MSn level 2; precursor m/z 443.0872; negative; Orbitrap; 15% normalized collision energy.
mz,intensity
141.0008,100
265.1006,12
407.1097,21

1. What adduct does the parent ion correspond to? [M+Cl]-
2. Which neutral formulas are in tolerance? C19H24N2O4S2 (+0.1 ppm), C16H20ClF3N4O3 (+0.5 ppm), C18H26ClFO5S (+1.1 ppm), C12H27ClFN4O4PS (+3.6 ppm); 104 CHNOPSFCl formulas within 5 ppm
3. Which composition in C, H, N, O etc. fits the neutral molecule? C19H24N2O4S2
4. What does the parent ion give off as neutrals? ClH (hydrogen chloride) to 407.1097
5. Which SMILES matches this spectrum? CC(C)CS(=O)(=O)Nc1ccc2c(c1)CCCN2S(=O)(=O)c1ccccc1
